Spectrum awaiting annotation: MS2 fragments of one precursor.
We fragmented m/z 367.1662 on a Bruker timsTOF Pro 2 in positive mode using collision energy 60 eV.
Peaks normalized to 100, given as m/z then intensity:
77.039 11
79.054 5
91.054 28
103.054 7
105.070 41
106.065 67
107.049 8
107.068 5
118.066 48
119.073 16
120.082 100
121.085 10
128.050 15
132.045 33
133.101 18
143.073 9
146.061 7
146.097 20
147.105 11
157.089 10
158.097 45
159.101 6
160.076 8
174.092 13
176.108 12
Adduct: [M+H]+
Neutral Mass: 366.1580
Precursor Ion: C21H23N2O4+
Fragments: 158.097 C11H12N+, 120.082 C8H10N+, 118.066 C8H8N+, 106.065 C7H8N+, 105.070 C8H9+
Diagnostic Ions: 91.054 = benzyl/tropylium
Formula: C21H22N2O4
Rdbe: 12
Groups: carboxylic acid, amide, benzene ring
Smiles: O=C(O)C(C)(C)C(=O)Nc1ccc(CC(=O)N2CCc3ccccc32)cc1
